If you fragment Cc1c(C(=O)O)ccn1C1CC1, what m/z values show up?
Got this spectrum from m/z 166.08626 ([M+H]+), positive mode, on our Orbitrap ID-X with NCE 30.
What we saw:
41.03845 [7%] C3H5+
67.05389 [9%]
79.05387 [8%]
80.04910 [27%] C5H6N+
81.05692 [55%] C5H7N+
94.06477 [27%] C6H8N+
95.08518 [7%]
107.07254 [24%] C7H9N+
120.08038 [8%] C8H10N+
122.09607 [100%] C8H12N+
148.07536 [15%] C9H10NO+
